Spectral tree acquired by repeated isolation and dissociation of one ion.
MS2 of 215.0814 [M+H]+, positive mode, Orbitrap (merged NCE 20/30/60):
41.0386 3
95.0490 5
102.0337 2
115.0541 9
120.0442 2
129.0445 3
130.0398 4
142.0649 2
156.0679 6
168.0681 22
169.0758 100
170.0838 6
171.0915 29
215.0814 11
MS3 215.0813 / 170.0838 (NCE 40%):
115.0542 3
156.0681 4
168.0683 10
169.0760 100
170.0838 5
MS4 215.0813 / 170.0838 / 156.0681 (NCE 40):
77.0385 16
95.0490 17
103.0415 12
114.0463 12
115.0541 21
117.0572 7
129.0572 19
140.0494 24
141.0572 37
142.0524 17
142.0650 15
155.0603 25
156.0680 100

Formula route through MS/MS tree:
C12H11N2O2+, minus CHO2 gives C11H10N2+, minus CH2 gives C10H8N2+
- What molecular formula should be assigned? C12H10N2O2
- Inferred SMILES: O=C(O)c1nc2ccccc2nc1C1CC1
